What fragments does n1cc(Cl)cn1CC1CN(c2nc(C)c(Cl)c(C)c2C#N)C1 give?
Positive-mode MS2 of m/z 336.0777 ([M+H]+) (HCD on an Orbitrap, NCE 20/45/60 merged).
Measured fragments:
115.006	9	C4H4ClN2+
140.026	5	C7H7ClN+
155.037	16	C7H8ClN2+
167.037	8	C8H8ClN2+
183.032	7
194.048	100	C9H9ClN3+
234.079	26	C12H13ClN3+
336.078	83	C15H16Cl2N5+
